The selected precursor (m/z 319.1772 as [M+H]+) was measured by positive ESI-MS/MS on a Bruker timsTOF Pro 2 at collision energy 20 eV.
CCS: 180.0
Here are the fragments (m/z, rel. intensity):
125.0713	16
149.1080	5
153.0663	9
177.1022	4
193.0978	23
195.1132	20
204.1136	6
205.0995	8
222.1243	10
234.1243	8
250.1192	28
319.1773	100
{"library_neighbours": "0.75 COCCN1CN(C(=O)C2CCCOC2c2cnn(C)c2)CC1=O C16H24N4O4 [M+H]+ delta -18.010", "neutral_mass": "318.1692", "formula": "C16H22N4O3", "fragments": "250.1192 C12H16N3O3+; 234.1243 C12H16N3O2+; 222.1243 C11H16N3O2+; 204.1136 C11H14N3O+; 195.1132 C10H15N2O2+; 193.0978 C10H13N2O2+; 153.0663 C7H9N2O2+; 125.0713 C6H9N2O+", "rdbe": "8", "smiles": "Cn1nccc1C1OCCCC1C(=O)N1CC(=O)N(C2CC2)C1"}
